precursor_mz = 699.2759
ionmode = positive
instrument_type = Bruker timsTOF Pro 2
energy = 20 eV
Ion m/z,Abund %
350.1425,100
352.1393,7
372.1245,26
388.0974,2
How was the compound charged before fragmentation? [2M+H]+
What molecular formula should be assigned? C18H23NO4S
What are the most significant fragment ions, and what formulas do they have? 350.1425 C18H24NO4S+
